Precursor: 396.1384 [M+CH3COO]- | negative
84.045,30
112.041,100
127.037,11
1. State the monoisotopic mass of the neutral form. 337.1238
2. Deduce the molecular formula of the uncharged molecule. C16H17F2N3O3
3. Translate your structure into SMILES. O1CCN(C(=O)c2cccc3[nH]c(C(F)F)nc23)CC12CCOC2
4. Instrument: Bruker timsTOF Pro 2
5. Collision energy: 60 eV
6. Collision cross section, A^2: 190.9
